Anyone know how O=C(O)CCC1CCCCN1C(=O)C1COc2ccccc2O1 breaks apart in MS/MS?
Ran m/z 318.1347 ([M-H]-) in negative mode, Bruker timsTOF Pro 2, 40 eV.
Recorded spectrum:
mzs = [109.0289, 156.1029, 107.0365, 108.0193, 138.0910, 108.0453, 110.0954, 136.0790];
intensities = [100, 89, 26, 13, 11, 10, 7, 4];
